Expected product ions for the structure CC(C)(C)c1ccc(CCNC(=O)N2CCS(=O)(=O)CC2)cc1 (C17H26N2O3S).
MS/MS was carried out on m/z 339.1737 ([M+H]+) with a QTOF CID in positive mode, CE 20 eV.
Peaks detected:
0-5%	339.174
5-30%	148.076, 204.139
30-100%	136.043
